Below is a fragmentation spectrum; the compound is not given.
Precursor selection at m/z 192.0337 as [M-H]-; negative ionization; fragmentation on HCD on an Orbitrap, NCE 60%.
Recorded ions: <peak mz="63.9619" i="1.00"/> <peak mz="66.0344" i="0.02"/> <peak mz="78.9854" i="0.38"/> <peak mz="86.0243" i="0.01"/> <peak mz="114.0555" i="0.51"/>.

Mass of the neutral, [M-H]- basis: 192.0337 + 1.0073 = 193.0410 Da
For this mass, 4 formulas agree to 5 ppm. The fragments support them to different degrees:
C6H11NO4S +0.5 ppm, 100%
C9H8ClN3 +1.6 ppm, 1%
C5H9FN3O2P -3.4 ppm, 28%
C6H9ClFN3O -4.4 ppm, 1%
m/z 63.9619 unexplained by C5H9FN3O2P; explained by C6H11NO4S as O2S-.
Best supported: C6H11NO4S, mass error +0.5 ppm, RDBE 2.
Candidate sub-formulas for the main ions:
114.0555 C5H8NO2-, loss of CH2O2S
78.9854 CH3O2S-, loss of C5H7NO2
63.9619 O2S-, loss of C6H10NO2
Best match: CS(=O)(=O)N1CCCC1C(=O)O [C6H11NO4S]
